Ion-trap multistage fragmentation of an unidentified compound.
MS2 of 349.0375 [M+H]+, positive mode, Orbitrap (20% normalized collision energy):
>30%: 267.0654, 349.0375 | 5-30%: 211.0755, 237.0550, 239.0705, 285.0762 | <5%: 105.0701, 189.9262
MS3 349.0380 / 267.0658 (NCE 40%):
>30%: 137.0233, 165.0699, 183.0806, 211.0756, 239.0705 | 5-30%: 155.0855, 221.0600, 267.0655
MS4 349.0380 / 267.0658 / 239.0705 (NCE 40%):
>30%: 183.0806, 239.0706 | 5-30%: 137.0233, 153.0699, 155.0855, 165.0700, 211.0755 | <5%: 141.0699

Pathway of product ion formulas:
C16H13O7S+, minus H2O3S gives C16H11O4+, minus CO gives C15H11O3+
Determine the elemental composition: C16H12O7S
Tentative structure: COc1ccc(-c2coc3cc(O)ccc3c2=O)cc1S(=O)(=O)O
